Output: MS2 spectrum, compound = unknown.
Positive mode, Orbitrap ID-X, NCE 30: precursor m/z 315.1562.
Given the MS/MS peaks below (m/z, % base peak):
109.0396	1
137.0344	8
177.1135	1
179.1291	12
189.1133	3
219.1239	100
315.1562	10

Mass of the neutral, [M+H]+ basis: 315.1562 - 1.0073 = 314.1489 Da
Accurate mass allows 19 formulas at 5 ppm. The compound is C15H18N6O2 (-0.6 ppm, 10 rings plus double bonds).
Assign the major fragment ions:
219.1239 C11H15N4O+, loss of C4H4N2O
189.1133 C10H13N4+, loss of C5H6N2O2
179.1291 C9H15N4+, loss of C6H4N2O2
137.0344 C6H5N2O2+, loss of C9H14N4
Substructures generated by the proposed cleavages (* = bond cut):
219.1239 *CC(=O)NCc1nccc(N2CCCC2)n1
179.1291 *NCc1nccc(N2CCCC2)n1
137.0344 *C(=O)COc1ncccn1
The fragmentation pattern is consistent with C1CCCN1c1ccnc(CNC(=O)COc2ncccn2)n1, formula C15H18N6O2.
